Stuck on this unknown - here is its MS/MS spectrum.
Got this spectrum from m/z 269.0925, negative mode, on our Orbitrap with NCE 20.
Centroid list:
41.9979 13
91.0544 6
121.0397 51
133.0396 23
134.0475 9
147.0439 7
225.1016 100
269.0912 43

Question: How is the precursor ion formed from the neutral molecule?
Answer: [M-H]-
Question: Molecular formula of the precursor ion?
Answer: C15H13N2O3-
Question: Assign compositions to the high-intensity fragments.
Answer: 225.1016 C14H13N2O-, 134.0475 C7H6N2O-, 133.0396 C7H5N2O-, 121.0397 C6H5N2O-, 41.9979 CNO-
Question: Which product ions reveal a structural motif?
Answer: 41.9979 = cyanate
Question: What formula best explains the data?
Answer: C15H14N2O3
Question: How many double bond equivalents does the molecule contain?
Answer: 10
Question: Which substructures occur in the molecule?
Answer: carboxylic acid, amide, benzene ring, pyridine
Question: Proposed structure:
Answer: O=C(NC(Cc1ccccc1)C(=O)O)c1cccnc1
